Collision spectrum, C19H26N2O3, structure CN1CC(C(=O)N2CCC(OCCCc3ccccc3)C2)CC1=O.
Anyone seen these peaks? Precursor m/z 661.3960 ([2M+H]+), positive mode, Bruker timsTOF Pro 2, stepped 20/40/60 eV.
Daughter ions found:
206.1538,28 260.1650,58 288.1600,541 331.2022,1000
Ion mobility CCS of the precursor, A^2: 251.4
